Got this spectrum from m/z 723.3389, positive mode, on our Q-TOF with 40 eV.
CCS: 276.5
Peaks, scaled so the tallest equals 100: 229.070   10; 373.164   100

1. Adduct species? [2M+Na]+
2. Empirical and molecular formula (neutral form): C20H22N4O2
3. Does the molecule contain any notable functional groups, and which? amide, benzene ring, pyrazole
4. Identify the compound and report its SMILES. Cc1oc(-c2cnn(C)c2)nc1C(=O)NC1(C)CCCc2ccccc21
5. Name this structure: 5-methyl-N-(1-methyl-1,2,3,4-tetrahydronaphthalen-1-yl)-2-(1-methyl-1H-pyrazol-4-yl)-1,3-oxazole-4-carboxamide
